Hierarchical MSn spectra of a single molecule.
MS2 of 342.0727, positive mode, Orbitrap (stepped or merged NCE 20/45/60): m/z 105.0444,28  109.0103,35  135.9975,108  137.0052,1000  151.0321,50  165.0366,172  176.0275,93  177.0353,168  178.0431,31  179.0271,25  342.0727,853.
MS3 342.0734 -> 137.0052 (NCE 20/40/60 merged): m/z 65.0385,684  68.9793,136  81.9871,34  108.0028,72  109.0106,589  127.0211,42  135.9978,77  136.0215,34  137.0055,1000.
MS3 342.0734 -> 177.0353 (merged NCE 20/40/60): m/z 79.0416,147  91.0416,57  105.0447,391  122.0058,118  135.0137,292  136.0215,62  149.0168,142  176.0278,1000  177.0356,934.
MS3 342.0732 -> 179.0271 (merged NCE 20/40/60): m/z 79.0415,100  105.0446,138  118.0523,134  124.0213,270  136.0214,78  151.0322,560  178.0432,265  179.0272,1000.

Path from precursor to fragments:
C17H16N3OS2+ -(C10H11N3S)-> C7H5OS+
C17H16N3OS2+ -(C9H9OS)-> C8H7N3S+
Ion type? [M+H]+. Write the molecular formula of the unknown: C17H15N3OS2. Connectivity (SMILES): CCSc1ccc(C(=O)Nc2nc(-c3cccnc3)cs2)cc1.
